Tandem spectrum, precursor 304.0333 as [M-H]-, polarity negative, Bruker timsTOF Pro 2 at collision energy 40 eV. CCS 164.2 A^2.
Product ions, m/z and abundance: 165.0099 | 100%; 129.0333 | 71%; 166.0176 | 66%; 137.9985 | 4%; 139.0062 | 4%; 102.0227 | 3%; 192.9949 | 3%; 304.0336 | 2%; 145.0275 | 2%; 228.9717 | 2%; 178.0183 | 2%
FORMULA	C11H13ClFN3O2S
SMILES	O=S(=O)(CCCCF)Nc1ccc2[nH]ncc2c1Cl
